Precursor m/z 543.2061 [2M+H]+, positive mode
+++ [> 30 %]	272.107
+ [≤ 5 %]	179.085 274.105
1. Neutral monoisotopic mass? 271.0991
2. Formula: C11H17N3O3S
3. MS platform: Bruker timsTOF Pro 2
4. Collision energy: 20 eV
5. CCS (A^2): 210.1
